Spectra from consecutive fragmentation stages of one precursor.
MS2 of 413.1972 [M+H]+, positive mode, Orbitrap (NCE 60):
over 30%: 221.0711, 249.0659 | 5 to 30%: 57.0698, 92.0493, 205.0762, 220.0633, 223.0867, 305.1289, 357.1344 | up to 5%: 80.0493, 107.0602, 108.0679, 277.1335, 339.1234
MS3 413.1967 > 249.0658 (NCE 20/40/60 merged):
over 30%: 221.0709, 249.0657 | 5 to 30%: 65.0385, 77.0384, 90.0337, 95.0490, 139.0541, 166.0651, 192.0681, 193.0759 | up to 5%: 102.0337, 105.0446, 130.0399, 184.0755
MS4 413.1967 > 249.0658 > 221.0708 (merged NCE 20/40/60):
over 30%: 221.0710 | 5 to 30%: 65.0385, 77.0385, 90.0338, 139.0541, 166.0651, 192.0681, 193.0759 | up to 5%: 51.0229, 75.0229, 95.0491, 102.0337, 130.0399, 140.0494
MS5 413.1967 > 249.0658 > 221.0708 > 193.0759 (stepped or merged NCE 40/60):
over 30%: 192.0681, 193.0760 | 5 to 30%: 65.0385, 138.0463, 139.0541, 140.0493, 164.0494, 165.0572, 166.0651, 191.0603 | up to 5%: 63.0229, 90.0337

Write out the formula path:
C25H25N4O2+ -(C10H16N2)-> C15H9N2O2+ -(CO)-> C14H9N2O+ -(CO)-> C13H9N2+
FORMULA: C25H24N4O2
SMILES: CC(C)Cn1c(=O)c(-c2ccc(C(=O)NCc3ccncc3)cc2)nc2ccccc21
NAME: 4-[4-(2-METHYLPROPYL)-3-OXO-3,4-DIHYDROQUINOXALIN-2-YL]-N-[(PYRIDIN-4-YL)METHYL]BENZAMIDE
